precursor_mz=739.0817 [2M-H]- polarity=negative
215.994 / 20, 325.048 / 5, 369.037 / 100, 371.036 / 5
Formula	C18H14N2O3S2
Precursor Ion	C36H27N4O6S4-
Smiles	O=C(O)C1C2CN(C(=O)c3ccc(-c4nc5ccccc5s4)s3)CC21
Instrument	Bruker timsTOF Pro 2
Collision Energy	40 eV
Ccs	257.6
